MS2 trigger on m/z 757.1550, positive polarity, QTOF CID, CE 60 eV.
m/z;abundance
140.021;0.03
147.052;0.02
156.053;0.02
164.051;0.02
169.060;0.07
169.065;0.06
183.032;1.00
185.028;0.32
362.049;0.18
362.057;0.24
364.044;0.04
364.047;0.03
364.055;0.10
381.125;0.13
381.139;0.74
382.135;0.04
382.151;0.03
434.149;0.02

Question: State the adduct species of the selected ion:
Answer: [2M+H]+
Question: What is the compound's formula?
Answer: C16H15ClN4O5
Question: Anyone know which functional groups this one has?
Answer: amide, methoxy, aniline nitrogen, nitro, benzene ring, aryl chloride
Question: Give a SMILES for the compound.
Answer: COc1cc([N+](=O)[O-])ccc1NC(=O)CNc1ccc(Cl)c(C(N)=O)c1
